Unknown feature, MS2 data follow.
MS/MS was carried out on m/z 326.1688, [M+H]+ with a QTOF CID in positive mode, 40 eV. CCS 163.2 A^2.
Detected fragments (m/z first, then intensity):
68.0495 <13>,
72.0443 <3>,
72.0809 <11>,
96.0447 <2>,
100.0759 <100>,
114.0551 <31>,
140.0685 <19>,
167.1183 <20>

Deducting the [M+H]+ adduct from the precursor gives 326.1688 - 1.0073 = 325.1615 Da.
Mass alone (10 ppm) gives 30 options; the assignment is C13H22F3N3O3, error +0.6 ppm, RDBE 3.
Interpretation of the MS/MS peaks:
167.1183 C9H15N2O+, loss of C4H8F3NO2
140.0685 C5H9F3N+, loss of C8H14N2O3
114.0551 C5H8NO2+, loss of C8H15F3N2O
100.0759 C5H10NO+, loss of C8H13F3N2O2
72.0809 C4H10N+, loss of C9H13F3N2O3
72.0443 C3H6NO+, loss of C10H17F3N2O2
68.0495 C4H6N+, loss of C9H17F3N2O3
Observed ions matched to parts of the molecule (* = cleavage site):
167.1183 *CCN(CC)C(=O)C1CCC(*)N1
140.0685 *CCN(C)CC(F)(F)F
114.0551 *C1CCC(C(=O)O)N1
100.0759 *CCN(CC)C(*)=O
Structure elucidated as CN(CCN(CC)C(=O)C1CCC(C(=O)O)N1)CC(F)(F)F; its formula is C13H22F3N3O3.
